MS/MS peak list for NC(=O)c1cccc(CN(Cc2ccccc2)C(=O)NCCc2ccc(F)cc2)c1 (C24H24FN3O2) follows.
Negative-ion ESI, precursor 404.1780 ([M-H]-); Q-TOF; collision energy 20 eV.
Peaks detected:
134.0619	5
239.1190	100
282.1250	9
282.1290	5
404.1796	15
